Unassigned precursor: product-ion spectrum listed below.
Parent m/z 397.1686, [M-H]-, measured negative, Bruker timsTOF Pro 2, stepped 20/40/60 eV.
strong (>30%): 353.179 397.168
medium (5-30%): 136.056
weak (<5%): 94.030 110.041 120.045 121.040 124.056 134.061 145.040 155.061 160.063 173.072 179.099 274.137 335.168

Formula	C21H23FN4O3
Smiles	C(=O)(NC1(CN2CCN(c3ccc(F)cc3)CC2)CC1)c1ccc(C(=O)O)cn1
